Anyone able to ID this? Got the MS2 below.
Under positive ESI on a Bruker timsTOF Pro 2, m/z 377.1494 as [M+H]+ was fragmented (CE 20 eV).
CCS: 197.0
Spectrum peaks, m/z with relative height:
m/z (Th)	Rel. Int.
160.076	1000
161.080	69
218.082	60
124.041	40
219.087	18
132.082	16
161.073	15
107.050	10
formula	C22H20N2O4
smiles	CC(NC(=O)c1occc1COc1ccccc1)c1ccc2c(c1)CC(=O)N2
